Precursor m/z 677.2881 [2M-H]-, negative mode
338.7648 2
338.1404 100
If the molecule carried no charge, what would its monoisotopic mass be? 339.1471. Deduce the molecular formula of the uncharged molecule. C20H21NO4. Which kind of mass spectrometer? Bruker timsTOF Pro 2. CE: 20 eV. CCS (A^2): 250.5.
